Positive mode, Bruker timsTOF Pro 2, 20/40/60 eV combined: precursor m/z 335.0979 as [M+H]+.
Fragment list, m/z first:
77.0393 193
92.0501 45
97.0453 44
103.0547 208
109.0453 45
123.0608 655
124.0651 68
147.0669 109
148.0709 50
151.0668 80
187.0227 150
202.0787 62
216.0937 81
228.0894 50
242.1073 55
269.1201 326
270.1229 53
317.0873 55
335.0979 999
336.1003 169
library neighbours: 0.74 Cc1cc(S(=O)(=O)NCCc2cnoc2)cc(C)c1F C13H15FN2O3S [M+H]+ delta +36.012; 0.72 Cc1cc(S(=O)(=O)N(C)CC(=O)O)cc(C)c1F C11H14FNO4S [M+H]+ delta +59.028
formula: C15H15FN4O2S
fragments: 317.0873 C15H14FN4OS+, 187.0227 C8H8FO2S+, 147.0669 C7H7N4+, 123.0608 C8H8F+, 109.0453 C7H6F+, 103.0547 C8H7+
smiles: Cc1cc(S(=O)(=O)Nc2[nH]nc(C3CC3)c2C#N)cc(C)c1F
